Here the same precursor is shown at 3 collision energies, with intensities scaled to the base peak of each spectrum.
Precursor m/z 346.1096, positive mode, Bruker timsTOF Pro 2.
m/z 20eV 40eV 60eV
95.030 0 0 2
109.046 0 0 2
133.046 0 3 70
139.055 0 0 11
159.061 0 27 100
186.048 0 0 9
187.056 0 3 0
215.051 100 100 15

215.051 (C13H8FO2+) dominates at low energy and 159.061 (C11H8F+) at high energy.
Question: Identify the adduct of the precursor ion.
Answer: [M+H]+
Question: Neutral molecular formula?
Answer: C18H16FNO5
Question: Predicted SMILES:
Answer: O=C(O)C1COCCN1C(=O)c1ccc(Oc2cccc(F)c2)cc1
